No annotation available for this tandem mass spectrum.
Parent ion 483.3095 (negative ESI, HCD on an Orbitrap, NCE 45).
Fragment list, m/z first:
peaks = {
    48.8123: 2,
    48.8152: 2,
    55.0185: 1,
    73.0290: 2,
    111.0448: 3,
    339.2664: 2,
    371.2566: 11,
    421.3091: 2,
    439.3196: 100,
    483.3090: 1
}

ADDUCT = [M-H]-
FORMULA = C30H44O5
SMILES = CC(=CCCC(C(=O)O)C1CCC2(C)C3=C(CCC12C)C1(C)CCC(=O)C(C)(C)C1CC3)C(=O)O
NAME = (24E)-3-Oxolanosta-8,24-diene-21,26-dioic acid
